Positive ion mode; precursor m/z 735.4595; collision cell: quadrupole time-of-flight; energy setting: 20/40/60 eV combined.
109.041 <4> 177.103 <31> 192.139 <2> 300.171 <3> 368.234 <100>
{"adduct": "[2M+H]+", "formula": "C22H29N3O2", "groups": "amide; benzene ring; piperidine; pyrazole", "smiles": "Cc1c(C(=O)N2CCC(COc3ccccc3)CC2)cnn1C1CCCC1"}
